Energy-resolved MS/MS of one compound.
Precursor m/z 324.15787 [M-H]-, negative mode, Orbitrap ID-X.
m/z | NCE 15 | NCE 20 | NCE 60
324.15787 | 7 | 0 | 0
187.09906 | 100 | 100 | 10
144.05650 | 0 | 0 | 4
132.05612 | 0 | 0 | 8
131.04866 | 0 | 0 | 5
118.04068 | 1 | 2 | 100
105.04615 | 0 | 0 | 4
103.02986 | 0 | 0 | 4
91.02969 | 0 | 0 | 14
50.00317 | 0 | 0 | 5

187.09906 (C10H11N4-) dominates at low energy and 118.04068 (C6H4N3-) at high energy.
Formula	C16H19N7O
Name	4-(5-cyanopyridin-2-yl)-N-(1-ethyl-1H-pyrazol-4-yl)piperazine-1-carboxamide
Smiles	C1CN(C(=O)Nc2cnn(CC)c2)CCN1c1ccc(C#N)cn1
